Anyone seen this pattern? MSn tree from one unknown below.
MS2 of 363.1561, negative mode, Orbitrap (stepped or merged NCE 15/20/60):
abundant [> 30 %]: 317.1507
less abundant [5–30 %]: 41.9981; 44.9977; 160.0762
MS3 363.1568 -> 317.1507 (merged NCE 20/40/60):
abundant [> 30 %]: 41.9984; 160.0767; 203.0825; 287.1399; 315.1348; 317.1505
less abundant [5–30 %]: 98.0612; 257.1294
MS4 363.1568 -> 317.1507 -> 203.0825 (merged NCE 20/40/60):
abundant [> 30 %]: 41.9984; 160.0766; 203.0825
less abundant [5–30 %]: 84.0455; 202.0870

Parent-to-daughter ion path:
C18H23N2O6- -(CH2O2)-> C17H21N2O4- -(C6H10O2)-> C11H11N2O2-
Adduct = [M+HCOO]-
Formula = C17H22N2O4
Smiles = c1ccc(C(=O)NC2(CO)CCOCC2)cc1N1CCCC1=O
